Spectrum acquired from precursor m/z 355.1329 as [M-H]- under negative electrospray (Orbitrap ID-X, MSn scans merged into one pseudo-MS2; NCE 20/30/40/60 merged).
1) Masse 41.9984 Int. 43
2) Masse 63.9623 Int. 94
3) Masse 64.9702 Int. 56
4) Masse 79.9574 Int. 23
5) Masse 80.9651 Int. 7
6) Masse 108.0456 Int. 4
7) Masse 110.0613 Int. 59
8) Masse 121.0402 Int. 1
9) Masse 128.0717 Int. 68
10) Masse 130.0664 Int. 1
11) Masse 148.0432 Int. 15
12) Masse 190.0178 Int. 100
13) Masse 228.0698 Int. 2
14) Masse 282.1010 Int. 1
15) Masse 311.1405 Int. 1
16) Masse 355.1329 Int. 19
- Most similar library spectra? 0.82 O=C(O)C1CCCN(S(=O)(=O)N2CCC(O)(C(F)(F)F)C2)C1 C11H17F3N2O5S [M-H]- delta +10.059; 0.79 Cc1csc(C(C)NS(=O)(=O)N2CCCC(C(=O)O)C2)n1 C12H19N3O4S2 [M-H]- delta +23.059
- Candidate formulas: C10H22F5N4O2P (+0.3 ppm), C16H24N2O5S (-1.2 ppm), C10H25N6O4PS (+1.7 ppm), C12H18ClFN10 (+3.7 ppm), C16H22ClFN4O2 (-3.8 ppm); 39 CHNOPSFCl formulas within 5 ppm
- Which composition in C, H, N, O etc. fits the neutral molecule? C16H24N2O5S
- Fragment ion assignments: 190.0178 C6H8NO4S-, 148.0432 C5H10NO2S-, 128.0717 C6H10NO2-, 110.0613 C6H8NO-, 108.0456 C6H6NO-, 79.9574 O3S-, 64.9702 HO2S-, 63.9623 O2S-
- m/z 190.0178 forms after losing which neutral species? C10H15NO
- Structural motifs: carboxylic acid; methoxy; sulfonamide; benzene ring; piperidine
- Structure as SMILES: COCCN(Cc1ccccc1)S(=O)(=O)N1CCC(C(=O)O)CC1
